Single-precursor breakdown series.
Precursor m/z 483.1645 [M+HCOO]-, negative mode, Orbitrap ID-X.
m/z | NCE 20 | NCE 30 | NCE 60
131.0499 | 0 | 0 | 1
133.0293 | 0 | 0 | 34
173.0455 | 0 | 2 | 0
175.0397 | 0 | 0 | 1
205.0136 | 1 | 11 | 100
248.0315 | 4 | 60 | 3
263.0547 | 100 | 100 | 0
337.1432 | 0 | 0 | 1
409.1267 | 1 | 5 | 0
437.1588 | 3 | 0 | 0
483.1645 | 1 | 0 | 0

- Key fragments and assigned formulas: 263.0547 C13H11O6-; 248.0315 C12H8O6-; 133.0293 C8H5O2-
- Composition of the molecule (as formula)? C25H26O7
- Assigned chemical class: Fatty acid esters
- Biosynthesis-based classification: Shikimates and Phenylpropanoids / Lignans
- Please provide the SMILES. COC(=O)C1(Cc2ccc(O)c(CC=C(C)C)c2)OC(=O)C(OC)=C1c1ccc(O)cc1
- State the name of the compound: 2-O-methylbutyrolactone I
